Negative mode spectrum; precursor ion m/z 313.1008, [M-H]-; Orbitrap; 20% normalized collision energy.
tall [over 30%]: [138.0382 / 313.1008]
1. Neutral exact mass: 314.1089
2. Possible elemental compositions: C17H18N2O2S (-2.6 ppm), C8H17F2N6O3P (+4.1 ppm), C17H15F5 (-4.2 ppm), C12H21F2O5P (-4.4 ppm); 28 CHNOPSFCl formulas within 5 ppm
3. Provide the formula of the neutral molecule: C17H18N2O2S
4. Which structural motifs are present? amide, benzene ring, thiophene
5. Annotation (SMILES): c1ccc(CC(=O)Nc2sc3c(c2C(N)=O)CCC3)c(C)c1
